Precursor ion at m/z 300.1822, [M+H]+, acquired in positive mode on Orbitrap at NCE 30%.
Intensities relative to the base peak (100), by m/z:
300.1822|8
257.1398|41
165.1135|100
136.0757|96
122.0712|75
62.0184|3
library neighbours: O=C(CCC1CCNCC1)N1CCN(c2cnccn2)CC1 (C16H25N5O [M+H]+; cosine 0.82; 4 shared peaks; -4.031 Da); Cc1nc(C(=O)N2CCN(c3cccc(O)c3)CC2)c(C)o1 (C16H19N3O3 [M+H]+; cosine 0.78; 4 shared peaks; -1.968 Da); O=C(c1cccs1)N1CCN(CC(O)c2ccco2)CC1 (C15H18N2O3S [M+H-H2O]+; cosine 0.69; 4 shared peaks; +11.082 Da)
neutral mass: 299.1746
formula: C16H21N5O
groups: tertiary amine, pyridine, pyrimidine
smiles: Cc1cc(C)c(CNc2ncnc3c2CN(C)CC3)c(=O)[nH]1
